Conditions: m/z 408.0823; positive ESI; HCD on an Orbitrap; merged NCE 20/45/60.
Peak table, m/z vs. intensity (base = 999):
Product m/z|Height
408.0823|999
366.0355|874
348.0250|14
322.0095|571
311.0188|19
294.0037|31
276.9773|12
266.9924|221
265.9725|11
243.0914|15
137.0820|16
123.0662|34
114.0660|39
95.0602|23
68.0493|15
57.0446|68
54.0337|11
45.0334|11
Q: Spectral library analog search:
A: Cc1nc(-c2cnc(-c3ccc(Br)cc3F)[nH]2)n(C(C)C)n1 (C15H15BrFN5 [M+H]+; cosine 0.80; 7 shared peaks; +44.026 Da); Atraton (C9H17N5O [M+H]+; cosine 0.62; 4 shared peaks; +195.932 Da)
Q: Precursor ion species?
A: [M+H]+
Q: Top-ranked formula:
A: C17H19BrFN5O
Q: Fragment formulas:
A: 366.0355 C14H14BrFN5O+; 322.0095 C12H10BrFN5+; 266.9924 C11H9BrFN2+
Q: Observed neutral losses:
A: C3H6 (propene) to 366.0355
Q: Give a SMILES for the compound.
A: Cc1nc(-c2cn(CCO)c(-c3ccc(Br)cc3F)n2)n(C(C)C)n1
